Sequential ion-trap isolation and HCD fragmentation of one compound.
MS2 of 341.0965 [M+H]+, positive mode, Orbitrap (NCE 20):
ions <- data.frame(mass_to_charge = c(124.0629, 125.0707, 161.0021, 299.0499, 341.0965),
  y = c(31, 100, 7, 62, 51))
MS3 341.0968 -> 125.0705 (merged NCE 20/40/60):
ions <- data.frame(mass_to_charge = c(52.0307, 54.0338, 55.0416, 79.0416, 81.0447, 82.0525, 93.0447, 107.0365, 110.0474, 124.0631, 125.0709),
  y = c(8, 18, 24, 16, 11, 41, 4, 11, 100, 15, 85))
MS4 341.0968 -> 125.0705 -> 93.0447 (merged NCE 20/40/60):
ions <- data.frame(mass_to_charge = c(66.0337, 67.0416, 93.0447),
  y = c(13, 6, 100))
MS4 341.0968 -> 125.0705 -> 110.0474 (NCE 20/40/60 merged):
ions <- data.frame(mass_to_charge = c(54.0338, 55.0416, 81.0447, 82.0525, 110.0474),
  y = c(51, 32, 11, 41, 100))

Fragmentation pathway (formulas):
C15H18FN2O4S+ -(C9H9FO3S)-> C6H9N2O+ -(CH4O)-> C5H5N2+
C15H18FN2O4S+ -(C9H9FO3S)-> C6H9N2O+ -(CH3)-> C5H6N2O+
FORMULA	C15H17FN2O4S
SMILES	COc1ncccc1NS(=O)(=O)c1cc(F)ccc1OC(C)C
